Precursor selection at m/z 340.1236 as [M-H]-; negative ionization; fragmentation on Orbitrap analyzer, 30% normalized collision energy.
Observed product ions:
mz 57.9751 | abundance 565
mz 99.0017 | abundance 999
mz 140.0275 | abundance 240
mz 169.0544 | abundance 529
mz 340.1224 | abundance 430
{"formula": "C17H19N5OS", "smiles": "Cc1nnc(N2CC(NC(=O)Cc3cn(C)c4ccccc34)C2)s1"}
